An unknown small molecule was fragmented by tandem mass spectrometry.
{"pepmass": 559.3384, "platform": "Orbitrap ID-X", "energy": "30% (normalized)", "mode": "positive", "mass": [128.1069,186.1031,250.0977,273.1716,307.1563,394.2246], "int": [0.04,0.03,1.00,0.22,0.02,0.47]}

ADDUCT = [M+H]+
FORMULA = C32H42N6O3
SMILES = Cc1ccc(CCCO)c(NCc2ccc3nc(NCCCN4CCOCC4)n(Cc4nc(C)ccc4O)c3c2)c1
